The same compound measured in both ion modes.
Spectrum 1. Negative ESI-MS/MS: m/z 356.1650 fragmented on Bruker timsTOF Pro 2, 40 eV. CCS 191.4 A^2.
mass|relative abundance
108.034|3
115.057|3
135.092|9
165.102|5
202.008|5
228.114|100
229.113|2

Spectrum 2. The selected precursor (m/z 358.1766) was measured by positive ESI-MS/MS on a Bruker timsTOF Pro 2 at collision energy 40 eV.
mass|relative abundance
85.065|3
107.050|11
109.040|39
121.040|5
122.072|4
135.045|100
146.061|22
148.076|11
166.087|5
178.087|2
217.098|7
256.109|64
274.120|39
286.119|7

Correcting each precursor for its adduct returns 357.1723 from 356.1650 as [M-H]-; 357.1693 from 358.1766 as [M+H]+.
{"formula": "C19H23N3O4", "fragments": "from the [M-H]- precursor, 108.034 C5H4N2O-", "smiles": "Cc1c(C(=O)N(C)Cc2ccc(C(=O)O)cc2)cnn1C1CCOCC1"}
